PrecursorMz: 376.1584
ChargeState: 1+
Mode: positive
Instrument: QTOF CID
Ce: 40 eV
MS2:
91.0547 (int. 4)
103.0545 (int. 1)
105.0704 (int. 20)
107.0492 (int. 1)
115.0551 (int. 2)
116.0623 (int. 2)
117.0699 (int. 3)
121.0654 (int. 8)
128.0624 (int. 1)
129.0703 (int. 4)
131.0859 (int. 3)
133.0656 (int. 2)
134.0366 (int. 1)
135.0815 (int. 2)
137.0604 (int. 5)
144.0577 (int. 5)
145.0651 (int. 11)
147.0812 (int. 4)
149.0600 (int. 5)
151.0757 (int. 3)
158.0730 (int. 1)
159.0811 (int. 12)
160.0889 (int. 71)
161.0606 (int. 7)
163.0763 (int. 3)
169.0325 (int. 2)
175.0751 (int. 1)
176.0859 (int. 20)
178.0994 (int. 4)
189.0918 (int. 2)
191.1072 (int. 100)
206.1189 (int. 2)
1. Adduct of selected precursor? [M+H]+
2. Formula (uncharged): C20H25NO4S
3. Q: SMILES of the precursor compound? COc1ccc(C2CCCN2S(=O)(=O)c2cc(C)ccc2C)cc1OC
